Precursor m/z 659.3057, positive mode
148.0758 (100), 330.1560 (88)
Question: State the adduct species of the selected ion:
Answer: [2M+H]+
Question: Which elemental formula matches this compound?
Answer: C16H19N5O3
Question: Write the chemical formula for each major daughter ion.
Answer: 330.1560 C16H20N5O3+, 148.0758 C9H10NO+
Question: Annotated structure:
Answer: CNC(=O)Cn1cc(NC(=O)C2NCCOc3ccccc32)cn1
Question: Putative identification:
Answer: N-{1-[(methylcarbamoyl)methyl]-1H-pyrazol-4-yl}-2,3,4,5-tetrahydro-1,4-benzoxazepine-5-carboxamide
Question: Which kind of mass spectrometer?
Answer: Bruker timsTOF Pro 2
Question: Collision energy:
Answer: 20/40/60 eV combined
Question: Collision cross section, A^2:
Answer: 244.9
